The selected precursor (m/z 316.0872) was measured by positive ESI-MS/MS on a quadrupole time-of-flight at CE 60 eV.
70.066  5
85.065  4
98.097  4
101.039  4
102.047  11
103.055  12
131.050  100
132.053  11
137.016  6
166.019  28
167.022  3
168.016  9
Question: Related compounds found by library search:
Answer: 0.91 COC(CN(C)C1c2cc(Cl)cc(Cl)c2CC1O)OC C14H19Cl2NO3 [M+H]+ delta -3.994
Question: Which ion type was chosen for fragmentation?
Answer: [M+H]+
Question: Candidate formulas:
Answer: C15H19Cl2NO2 (+2.0 ppm), C11H11F6N3O (-2.2 ppm), C12H18N3O3PS (-2.3 ppm), C9H11F2N9S (-8.6 ppm); 59 CHNOPSFCl formulas within 10 ppm
Question: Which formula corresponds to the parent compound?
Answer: C15H19Cl2NO2
Question: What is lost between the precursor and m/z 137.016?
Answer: C7H14ClNO2
Question: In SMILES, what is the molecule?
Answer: CN(CC1CCCO1)C1c2cc(Cl)cc(Cl)c2CC1O
